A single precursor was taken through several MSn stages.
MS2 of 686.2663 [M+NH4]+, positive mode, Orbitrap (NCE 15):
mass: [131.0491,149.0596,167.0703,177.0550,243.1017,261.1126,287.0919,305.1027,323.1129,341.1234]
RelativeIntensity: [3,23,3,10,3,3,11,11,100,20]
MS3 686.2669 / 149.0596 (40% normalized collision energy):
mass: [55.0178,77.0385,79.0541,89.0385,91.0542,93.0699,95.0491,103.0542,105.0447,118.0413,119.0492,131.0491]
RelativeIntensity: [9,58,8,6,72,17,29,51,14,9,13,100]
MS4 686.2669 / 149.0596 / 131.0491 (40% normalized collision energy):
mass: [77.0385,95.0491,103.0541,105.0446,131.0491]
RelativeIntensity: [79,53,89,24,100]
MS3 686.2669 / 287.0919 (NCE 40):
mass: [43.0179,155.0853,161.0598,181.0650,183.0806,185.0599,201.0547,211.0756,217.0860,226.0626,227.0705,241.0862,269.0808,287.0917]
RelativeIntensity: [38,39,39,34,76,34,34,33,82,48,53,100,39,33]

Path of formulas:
C31H44NO16+, minus C22H35NO14 gives C9H9O2+, minus H2O gives C9H7O+
C31H44NO16+, minus C15H29NO11 gives C16H15O5+
Formula	C31H40O16
Name	Scropheanoside I
Smiles	COc1ccc(C=CC(=O)OC2C(C)OC(OC3C=C(CO)C4C(OC5OC(CO)C(O)C(O)C5O)OC=CC34)C(O)C2O)cc1O
